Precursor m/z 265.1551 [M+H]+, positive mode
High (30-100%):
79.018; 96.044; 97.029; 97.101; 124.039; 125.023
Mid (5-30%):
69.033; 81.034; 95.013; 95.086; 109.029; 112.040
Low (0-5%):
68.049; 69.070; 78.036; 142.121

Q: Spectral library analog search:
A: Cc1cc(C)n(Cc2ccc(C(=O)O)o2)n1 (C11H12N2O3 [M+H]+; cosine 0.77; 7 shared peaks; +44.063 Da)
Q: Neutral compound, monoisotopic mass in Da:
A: 264.1474
Q: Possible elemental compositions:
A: C14H20N2O3 (+1.6 ppm), C9H21ClN6O (+4.9 ppm), C14H23ClF2 (+8.3 ppm), C14H20F4 (-8.7 ppm); 12 CHNOPSFCl formulas within 10 ppm
Q: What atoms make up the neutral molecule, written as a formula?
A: C14H20N2O3
Q: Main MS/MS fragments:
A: 124.039 C6H6NO2+, 97.029 C5H5O2+, 79.018 C5H3O+
Q: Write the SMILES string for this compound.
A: NC(=O)c1ccc(CNC(=O)C2CCCCCC2)o1
Q: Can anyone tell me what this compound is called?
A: 5-[(cycloheptylformamido)methyl]furan-2-carboxamide
Q: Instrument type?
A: Bruker timsTOF Pro 2
Q: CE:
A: 40 eV
Q: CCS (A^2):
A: 164.6
